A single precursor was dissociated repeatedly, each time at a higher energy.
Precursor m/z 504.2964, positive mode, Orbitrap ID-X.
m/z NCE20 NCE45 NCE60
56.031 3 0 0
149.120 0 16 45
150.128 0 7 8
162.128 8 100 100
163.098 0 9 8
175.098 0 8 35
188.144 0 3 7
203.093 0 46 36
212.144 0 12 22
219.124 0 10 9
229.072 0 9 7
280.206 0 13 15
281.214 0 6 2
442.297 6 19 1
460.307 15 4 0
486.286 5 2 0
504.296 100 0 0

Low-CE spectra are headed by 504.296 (C29H38N5O3+); high-CE spectra are headed by 162.128 (C11H16N+).
{"adduct": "[M+H]+", "fragments": "460.307 C28H38N5O+; 442.297 C28H36N5+; 280.206 C20H26N+; 212.144 C15H18N+; 203.093 C10H11N4O+; 175.098 C9H11N4+; 162.128 C11H16N+; 149.120 C10H15N+", "formula": "C29H37N5O3", "class": "Organoheterocyclic compounds / Triazolopyrimidines", "name": "Filibuvir", "smiles": "CCc1cc(CCC2(C3CCCC3)CC(O)=C(Cc3nc4nc(C)cc(C)n4n3)C(=O)O2)cc(CC)n1"}
